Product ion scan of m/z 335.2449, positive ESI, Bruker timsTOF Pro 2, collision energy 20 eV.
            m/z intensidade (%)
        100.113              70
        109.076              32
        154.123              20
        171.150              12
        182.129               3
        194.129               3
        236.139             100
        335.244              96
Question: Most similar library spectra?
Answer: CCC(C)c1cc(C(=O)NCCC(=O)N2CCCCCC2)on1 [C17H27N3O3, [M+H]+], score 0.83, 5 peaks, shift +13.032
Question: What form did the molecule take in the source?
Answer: [M+H]+
Question: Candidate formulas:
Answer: C18H30N4O2 (+2.2 ppm), C17H35ClN2O2 (-3.2 ppm), C18H38OS2 (+3.6 ppm), C17H34O6 (+6.2 ppm); 13 CHNOPSFCl formulas within 10 ppm
Question: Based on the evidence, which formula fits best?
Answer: C18H30N4O2
Question: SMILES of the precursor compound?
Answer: Cc1n[nH]c(C)c1CC(C)C(=O)NCCC(=O)N1CCCCC1C
